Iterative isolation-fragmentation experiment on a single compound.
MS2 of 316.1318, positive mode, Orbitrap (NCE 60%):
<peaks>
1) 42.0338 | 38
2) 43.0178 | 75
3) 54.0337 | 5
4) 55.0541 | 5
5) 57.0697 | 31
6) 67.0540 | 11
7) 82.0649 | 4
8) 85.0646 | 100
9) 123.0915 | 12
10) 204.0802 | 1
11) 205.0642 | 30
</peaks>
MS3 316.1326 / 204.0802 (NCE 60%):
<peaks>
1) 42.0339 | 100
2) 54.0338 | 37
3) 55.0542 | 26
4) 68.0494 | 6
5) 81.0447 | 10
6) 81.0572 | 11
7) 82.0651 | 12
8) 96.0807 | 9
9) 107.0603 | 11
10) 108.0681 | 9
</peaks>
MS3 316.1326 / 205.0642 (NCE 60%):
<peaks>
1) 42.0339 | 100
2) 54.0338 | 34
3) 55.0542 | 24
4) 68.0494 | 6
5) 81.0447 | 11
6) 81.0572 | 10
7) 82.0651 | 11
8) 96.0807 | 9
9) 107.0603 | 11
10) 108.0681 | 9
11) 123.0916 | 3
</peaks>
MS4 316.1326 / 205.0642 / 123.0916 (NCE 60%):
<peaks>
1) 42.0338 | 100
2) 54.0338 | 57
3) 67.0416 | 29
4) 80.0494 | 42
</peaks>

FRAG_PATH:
C13H22N3O4S+, minus C6H8O2 gives C7H14N3O2S+
Adduct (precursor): [M+H]+
So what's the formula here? C13H21N3O4S
Write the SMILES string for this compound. CC(C)c1nc(S(=O)(=O)NC(=O)C2OCCC2C)cn1C
